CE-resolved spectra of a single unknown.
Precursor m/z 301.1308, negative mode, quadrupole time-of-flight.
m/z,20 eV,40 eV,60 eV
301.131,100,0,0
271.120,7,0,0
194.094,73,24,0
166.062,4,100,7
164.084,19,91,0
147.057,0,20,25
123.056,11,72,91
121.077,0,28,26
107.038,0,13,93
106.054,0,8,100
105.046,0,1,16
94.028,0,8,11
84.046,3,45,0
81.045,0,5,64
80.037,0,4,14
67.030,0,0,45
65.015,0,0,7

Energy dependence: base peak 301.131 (C15H17N4O3-) at low CE -> 106.054 (C6H6N2-) at high CE.
1. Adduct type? [M-H]-
2. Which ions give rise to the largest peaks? 194.094 C9H12N3O2-; 166.062 C7H8N3O2-; 164.084 C8H10N3O-; 147.057 C8H7N2O-; 123.056 C6H7N2O-; 121.077 C7H9N2-; 106.054 C6H6N2-; 105.046 C6H5N2-
3. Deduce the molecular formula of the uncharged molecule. C15H18N4O3
4. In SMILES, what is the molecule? n1ccn(C)c1C1OCCC1C(=O)NCc1ncccc1O
